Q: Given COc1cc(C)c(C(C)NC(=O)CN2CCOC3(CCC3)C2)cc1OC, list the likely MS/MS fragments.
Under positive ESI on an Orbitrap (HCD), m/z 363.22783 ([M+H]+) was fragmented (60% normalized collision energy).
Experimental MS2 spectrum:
over 30%	164.08287 179.10643
5 to 30%	91.05387 117.06953 119.08521 134.07224 135.08014 140.10654 147.08017 148.08801 149.05930 149.09569
